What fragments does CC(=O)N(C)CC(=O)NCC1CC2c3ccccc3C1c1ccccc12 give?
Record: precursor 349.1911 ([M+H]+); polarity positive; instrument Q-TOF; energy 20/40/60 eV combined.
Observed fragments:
mz,intensity
86.060,306
114.056,999
178.078,67
219.117,36
236.144,41
307.181,28
349.191,22
Collision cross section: 184.7
